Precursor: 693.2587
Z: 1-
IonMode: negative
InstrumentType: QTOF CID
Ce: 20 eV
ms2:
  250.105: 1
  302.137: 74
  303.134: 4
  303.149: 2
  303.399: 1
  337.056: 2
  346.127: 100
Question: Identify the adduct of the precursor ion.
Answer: [2M-H]-
Question: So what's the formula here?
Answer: C16H20F3NO4
Question: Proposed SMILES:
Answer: c1(C(C(=O)O)N2CCC(OC)(C(F)(F)F)CC2)cccc(OC)c1
Question: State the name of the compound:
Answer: 2-[4-methoxy-4-(trifluoromethyl)piperidin-1-yl]-2-(3-methoxyphenyl)acetic acid
